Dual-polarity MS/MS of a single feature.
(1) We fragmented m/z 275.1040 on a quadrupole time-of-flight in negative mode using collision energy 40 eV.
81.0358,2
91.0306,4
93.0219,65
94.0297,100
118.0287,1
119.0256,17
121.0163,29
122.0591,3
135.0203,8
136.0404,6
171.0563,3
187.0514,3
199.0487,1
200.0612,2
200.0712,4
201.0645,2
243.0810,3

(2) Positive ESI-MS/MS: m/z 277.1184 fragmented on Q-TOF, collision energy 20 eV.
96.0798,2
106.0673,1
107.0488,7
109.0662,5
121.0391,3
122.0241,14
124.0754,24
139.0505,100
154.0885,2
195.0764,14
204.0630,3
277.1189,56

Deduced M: 276.1113 from 275.1040 as [M-H]-; 276.1111 from 277.1184 as [M+H]+.
{"formula": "C14H16N2O4", "fragments": "from the [M-H]- precursor, 135.0203 C6H3N2O2-; 121.0163 C6H3NO2-; 119.0256 C6H3N2O-; 94.0297 C5H4NO-; 93.0219 C5H3NO-", "smiles": "COCC(NC(=O)c1ccc(O)nc1)c1ccc(C)o1", "name": "6-hydroxy-N-[2-methoxy-1-(5-methylfuran-2-yl)ethyl]pyridine-3-carboxamide"}
